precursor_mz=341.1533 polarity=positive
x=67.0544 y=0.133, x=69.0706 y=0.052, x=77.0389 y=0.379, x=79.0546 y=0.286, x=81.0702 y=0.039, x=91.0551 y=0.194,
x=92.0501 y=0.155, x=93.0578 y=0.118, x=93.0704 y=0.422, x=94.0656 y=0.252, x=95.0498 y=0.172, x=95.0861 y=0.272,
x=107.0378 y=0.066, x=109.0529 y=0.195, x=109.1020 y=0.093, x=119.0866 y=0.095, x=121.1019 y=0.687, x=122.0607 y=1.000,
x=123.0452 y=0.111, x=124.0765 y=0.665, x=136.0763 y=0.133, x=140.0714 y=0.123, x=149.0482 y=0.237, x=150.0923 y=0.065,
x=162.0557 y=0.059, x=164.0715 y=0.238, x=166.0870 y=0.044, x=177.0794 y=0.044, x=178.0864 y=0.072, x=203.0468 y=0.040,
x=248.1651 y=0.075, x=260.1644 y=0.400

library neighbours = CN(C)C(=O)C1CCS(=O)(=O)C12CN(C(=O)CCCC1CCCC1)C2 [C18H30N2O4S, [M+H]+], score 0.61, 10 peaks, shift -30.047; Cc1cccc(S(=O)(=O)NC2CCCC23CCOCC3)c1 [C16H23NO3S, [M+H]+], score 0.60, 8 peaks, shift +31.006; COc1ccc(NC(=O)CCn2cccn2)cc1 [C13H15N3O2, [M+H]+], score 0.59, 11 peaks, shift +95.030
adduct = [M+H]+
neutral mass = 340.1457
candidate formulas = C16H24N2O4S (+1.0 ppm), C13H22F6O3 (-3.8 ppm), C20H16N6 (+7.0 ppm); 57 CHNOPSFCl formulas within 10 ppm
formula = C16H24N2O4S
smiles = COc1ccc(S(N)(=O)=O)cc1NC(=O)CCC1CCCCC1
name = 3-cyclohexyl-N-(2-methoxy-5-sulfamoylphenyl)propanamide
instrument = Bruker timsTOF Pro 2
collision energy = 40 eV
ccs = 189.1
